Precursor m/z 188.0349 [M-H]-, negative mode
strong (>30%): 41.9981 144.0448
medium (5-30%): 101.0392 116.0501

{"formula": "C10H7NO3", "fragments": "144.0448 C9H6NO-, 116.0501 C8H6N-, 41.9981 CNO-", "neutral_losses": "CO2 (carbon dioxide) to 144.0448", "diagnostic_ions": "41.9981 = cyanate", "class": "Organoheterocyclic compounds / Isoquinolines and derivatives", "smiles": "O=C(O)c1c[nH]c(=O)c2ccccc12", "instrument": "Orbitrap ID-X", "collision_energy": "NCE 60"}
